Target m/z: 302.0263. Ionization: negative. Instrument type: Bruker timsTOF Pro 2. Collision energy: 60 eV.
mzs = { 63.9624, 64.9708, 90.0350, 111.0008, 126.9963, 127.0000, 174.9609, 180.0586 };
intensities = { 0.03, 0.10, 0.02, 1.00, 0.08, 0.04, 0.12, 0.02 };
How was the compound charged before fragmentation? [M-H]-
Proposed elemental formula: C12H14ClNO4S
Putative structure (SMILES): c1(Cl)cccc(S(=O)(=O)N(CC(=O)O)CC2CC2)c1
